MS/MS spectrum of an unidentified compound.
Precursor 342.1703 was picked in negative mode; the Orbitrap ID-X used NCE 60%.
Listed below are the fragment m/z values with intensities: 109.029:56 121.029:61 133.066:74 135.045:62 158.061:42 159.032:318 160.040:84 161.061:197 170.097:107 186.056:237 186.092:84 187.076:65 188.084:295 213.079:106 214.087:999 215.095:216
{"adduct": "[M-H]-", "formula": "C20H25NO4", "smiles": "COc1ccc(C2(C#N)CCC(C(=O)O)CC2)cc1OC1CCCC1", "name": "Cilomilast"}
